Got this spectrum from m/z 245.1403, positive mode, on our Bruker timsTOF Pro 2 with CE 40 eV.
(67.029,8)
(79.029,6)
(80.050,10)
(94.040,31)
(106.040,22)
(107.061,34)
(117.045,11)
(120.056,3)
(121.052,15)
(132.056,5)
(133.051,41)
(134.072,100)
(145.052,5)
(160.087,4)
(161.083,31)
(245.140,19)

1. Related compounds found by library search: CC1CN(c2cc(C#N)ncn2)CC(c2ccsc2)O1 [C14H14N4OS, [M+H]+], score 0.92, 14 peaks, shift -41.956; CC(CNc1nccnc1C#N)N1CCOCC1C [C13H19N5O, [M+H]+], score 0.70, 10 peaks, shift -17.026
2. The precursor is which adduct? [M+H]+
3. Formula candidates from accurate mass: C13H16N4O (+2.5 ppm), C13H24S2 (+4.4 ppm), C12H21ClN2O (-5.0 ppm), C7H18F2N4O3 (-6.9 ppm), C8H16F4N4 (+7.8 ppm); 9 CHNOPSFCl formulas within 10 ppm
4. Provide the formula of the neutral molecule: C13H16N4O
5. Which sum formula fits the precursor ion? C13H17N4O+
6. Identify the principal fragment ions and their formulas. 161.083 C8H9N4+; 134.072 C7H8N3+; 133.051 C6H5N4+; 106.040 C5H4N3+; 94.040 C4H4N3+
7. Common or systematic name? 6-(2-cyclopropyl-6-methylmorpholin-4-yl)pyrimidine-4-carbonitrile
8. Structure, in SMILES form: CC1CN(c2cc(C#N)ncn2)CC(C2CC2)O1
